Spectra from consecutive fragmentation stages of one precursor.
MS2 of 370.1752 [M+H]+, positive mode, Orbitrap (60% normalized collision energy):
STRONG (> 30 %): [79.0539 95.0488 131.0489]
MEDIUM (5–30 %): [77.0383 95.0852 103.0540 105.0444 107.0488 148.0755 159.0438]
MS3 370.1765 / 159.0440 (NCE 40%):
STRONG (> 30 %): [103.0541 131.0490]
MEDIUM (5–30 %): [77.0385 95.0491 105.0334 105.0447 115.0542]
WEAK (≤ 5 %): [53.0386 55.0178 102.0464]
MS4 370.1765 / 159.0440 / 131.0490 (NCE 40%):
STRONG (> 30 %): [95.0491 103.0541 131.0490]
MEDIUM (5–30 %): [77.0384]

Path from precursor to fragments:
C20H24N3O4+, minus C10H17N3O2 gives C10H7O2+, minus CO gives C9H7O+
Formula: C20H23N3O4
Smiles: C1CC2(NC(=O)N(CCCC3(C#N)CCOCC3)C2=O)c2ccccc2O1
